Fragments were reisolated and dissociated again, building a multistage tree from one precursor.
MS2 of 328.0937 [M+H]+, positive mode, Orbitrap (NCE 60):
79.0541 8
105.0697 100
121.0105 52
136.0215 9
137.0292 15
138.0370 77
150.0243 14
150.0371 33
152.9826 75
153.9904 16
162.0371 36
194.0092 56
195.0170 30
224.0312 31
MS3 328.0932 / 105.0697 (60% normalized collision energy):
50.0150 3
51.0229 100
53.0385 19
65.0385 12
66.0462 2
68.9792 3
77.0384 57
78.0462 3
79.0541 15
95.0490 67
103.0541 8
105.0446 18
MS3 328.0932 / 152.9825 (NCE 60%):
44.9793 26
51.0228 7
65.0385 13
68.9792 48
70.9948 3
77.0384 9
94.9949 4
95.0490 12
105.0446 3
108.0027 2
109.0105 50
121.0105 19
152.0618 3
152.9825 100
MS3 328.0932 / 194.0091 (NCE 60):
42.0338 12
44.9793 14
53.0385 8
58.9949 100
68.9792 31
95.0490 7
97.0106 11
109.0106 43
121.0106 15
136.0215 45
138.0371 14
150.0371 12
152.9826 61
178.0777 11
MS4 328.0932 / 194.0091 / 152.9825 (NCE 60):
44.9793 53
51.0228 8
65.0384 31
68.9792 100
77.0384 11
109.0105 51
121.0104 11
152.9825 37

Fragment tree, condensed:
C17H18N3S2+, minus C9H9N3S2 gives C8H9+
1. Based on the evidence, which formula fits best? C17H17N3S2
2. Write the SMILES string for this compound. Cc1nc(C)c(-c2ccc(SCc3ccccc3C)nn2)s1
